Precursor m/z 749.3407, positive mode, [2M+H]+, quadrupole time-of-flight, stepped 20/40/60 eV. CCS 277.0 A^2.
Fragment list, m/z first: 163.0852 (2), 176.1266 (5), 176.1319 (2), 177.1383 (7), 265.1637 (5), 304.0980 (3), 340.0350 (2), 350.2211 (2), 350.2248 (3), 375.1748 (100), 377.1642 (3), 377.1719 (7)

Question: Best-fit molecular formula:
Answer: C20H26N2O3S
Question: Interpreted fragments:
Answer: 177.1383 C11H17N2+
Question: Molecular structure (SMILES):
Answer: CCCN1Cc2cccc(NS(=O)(=O)c3ccc(OCC)c(C)c3)c2C1
